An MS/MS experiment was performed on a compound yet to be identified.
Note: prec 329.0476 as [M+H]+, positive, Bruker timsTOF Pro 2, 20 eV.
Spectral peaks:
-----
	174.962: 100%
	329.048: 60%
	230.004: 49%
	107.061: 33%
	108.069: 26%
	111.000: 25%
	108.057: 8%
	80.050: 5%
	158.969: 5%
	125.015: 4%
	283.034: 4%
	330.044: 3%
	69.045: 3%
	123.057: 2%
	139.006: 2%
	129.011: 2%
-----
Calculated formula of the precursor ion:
C12H14ClN4O3S+
Main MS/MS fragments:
230.004 C9H9ClNO2S+, 174.962 C6H4ClO2S+, 125.015 C7H6Cl+, 111.000 C6H4Cl+, 108.069 C6H8N2+
Which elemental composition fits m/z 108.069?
C6H8N2+
To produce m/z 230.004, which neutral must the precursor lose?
C3H5N3O
Are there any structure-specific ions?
125.015 = chlorobenzyl
Which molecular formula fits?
C12H13ClN4O3S
Connectivity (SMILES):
O=S(=O)(c1cccc(Cl)c1)N1CC(n2cc(CO)nn2)C1
